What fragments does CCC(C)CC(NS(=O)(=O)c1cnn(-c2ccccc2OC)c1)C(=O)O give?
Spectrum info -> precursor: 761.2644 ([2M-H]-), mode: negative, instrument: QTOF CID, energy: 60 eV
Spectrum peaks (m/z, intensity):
m/z	int (%)
237.0338	100
173.0725	58
223.0195	25
159.0567	22
223.0147	13
77.9638	2
158.0486	2
